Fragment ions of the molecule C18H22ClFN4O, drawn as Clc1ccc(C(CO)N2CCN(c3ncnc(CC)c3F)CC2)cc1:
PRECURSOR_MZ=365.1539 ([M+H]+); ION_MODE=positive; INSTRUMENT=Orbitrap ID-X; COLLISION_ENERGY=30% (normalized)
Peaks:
(211.136 100)
(155.026 87)
(168.093 47)
(119.049 25)
(137.015 12)
(365.153 11)
(91.054 10)
(113.015 5)
